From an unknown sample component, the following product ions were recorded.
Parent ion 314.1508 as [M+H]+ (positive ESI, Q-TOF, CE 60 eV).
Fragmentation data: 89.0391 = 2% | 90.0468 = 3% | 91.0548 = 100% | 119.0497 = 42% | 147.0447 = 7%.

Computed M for [M+H]+: 314.1508 - 1.0073 = 313.1435
10 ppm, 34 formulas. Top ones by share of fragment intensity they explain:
C10H19N9OS +0.6 ppm, 100%
C14H20FN3O4 -0.8 ppm, 100%
C15H24NO4P -2.5 ppm, 100%
C17H19N3O3 +2.8 ppm, 100%
C12H20ClN7O +5.5 ppm, 100%
Fragment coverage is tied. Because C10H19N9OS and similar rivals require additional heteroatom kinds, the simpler C17H19N3O3 is chosen (+2.8 ppm; RDBE 10).
Fragment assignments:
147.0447 C9H7O2+, loss of C8H13N3O
119.0497 C8H7O+, loss of C9H13N3O2
91.0548 C7H7+, loss of C10H13N3O3; benzyl/tropylium
90.0468 C7H6+, loss of C10H14N3O3
Parts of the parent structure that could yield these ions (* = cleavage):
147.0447 *C(=O)c1ccc2c(c1)COC2
119.0497 *c1ccc2c(c1)COC2
Best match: O=C(NC1CCCC1Oc1cn[nH]c1)c1ccc2c(c1)COC2 [C17H19N3O3]
